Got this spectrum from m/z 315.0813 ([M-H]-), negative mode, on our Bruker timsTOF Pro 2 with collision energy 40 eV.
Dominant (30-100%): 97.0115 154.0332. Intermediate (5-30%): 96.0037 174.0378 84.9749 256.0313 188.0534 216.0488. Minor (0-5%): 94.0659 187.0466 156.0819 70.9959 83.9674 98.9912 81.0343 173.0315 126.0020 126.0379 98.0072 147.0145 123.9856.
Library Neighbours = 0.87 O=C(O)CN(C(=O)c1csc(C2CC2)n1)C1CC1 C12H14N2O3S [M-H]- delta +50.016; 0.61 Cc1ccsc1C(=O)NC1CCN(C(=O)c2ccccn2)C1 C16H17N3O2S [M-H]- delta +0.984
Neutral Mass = 316.0882
Candidate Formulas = C16H16N2O3S (+1.3 ppm), C13H15ClF2N4O (-5.3 ppm), C8H12F4N6O3 (-6.7 ppm), C17H17O4P (+6.7 ppm); 63 CHNOPSFCl formulas within 10 ppm
Formula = C16H16N2O3S
Groups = carboxylic acid, amide, benzene ring, thiazole
Smiles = Cc1ccccc1-c1nc(C(=O)N(CC(=O)O)C2CC2)cs1
